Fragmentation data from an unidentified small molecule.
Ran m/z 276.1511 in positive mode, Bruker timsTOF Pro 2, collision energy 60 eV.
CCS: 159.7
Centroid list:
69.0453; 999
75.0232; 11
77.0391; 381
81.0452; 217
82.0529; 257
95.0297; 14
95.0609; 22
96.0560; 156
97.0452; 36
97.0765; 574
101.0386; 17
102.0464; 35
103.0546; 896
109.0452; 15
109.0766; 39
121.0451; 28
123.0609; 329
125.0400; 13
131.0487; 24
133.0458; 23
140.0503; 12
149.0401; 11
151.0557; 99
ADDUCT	[M+H]+
FORMULA	C15H18FN3O
GROUPS	secondary amine, benzene ring, imidazole, aryl fluoride
SMILES	CCn1cncc1CNC1CCOc2c(F)cccc21
NAME	(4S)-N-[(1-ethyl-1H-imidazol-5-yl)methyl]-8-fluoro-3,4-dihydro-2H-1-benzopyran-4-amine
